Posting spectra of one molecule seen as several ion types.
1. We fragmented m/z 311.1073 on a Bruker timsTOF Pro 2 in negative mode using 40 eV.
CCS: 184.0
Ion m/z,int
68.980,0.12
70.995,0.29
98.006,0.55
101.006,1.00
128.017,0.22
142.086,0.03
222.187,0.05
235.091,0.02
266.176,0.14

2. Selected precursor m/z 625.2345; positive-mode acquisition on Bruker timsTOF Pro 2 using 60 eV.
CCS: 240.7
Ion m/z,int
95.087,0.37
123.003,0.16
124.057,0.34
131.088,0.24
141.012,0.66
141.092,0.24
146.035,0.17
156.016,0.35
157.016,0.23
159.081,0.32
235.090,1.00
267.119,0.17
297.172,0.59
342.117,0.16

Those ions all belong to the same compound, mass 312.1146 from 311.1073 as [M-H]-; 312.1136 from 625.2345 as [2M+H]+.
FORMULA: C14H20N2O4S
FRAGMENTS: from the [M-H]- precursor, 142.086 C7H12NO2-; 128.017 C5H6NOS-; 98.006 C4H4NS-; 68.980 C3HS-
SMILES: COCc1ncsc1C(=O)NC1(C(=O)O)CCCCCC1
NAME: 1-[4-(methoxymethyl)-1,3-thiazole-5-amido]cycloheptane-1-carboxylic acid
